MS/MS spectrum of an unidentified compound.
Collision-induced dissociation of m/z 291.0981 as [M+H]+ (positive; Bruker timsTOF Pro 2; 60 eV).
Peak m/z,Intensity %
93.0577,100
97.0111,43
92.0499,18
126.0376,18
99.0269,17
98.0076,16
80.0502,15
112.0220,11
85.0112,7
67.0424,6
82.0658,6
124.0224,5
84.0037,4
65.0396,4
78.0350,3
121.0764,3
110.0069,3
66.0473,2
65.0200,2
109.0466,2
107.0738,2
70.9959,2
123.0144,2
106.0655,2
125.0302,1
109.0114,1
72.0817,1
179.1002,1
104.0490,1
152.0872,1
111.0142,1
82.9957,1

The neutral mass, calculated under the [M+H]+ assumption, is 291.0981 - 1.0073 = 290.0908 Da.
Taking C12H16F2N2O2S from the 44 candidates at 10 ppm (+2.6 ppm error, RDBE 5).
Main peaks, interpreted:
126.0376 C6H8NS+, loss of C6H9F2NO2
112.0220 C5H6NS+, loss of C7H11F2NO2
97.0111 C5H5S+, loss of C7H12F2N2O2
93.0577 C6H7N+, loss of C6H10F2NO2S
92.0499 C6H6N+, loss of C6H11F2NO2S
85.0112 C4H5S+, loss of C8H12F2N2O2
82.0658 C5H8N+, loss of C7H9F2NO2S
67.0424 C4H5N+, loss of C8H12F2NO2S
65.0396 C2H6FO+, loss of C10H11FN2OS
Structural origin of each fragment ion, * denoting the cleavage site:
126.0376 *CCN(*)c1cccs1
112.0220 *CN(*)c1cccs1
85.0112 *c1cccs1
The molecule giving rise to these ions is O=C1CN(CCOCC(F)F)CCN1c1cccs1 (C12H16F2N2O2S).
